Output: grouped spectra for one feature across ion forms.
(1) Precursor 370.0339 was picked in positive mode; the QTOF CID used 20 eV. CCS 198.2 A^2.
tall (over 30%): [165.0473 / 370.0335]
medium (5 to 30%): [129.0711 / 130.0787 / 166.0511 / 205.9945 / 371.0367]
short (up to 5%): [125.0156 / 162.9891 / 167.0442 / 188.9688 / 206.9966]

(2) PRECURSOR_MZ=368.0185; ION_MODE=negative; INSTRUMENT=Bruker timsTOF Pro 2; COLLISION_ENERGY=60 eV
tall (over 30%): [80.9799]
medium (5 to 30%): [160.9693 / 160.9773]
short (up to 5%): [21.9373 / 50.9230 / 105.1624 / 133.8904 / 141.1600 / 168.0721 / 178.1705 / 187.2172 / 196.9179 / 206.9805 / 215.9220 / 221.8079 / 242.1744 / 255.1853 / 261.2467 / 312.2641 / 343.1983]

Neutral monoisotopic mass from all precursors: 369.0266 from 370.0339 as [M+H]+; 369.0258 from 368.0185 as [M-H]-.
formula	C16H16ClNO3S2
fragments	from the [M+H]+ precursor, 205.9945 C6H8NO3S2+, 188.9688 C6H5O3S2+, 165.0473 C10H10Cl+, 130.0787 C10H10+, 129.0711 C10H9+
smiles	CS(=O)(=O)c1ccc(C(=O)NC2CC(c3cccc(Cl)c3)C2)s1
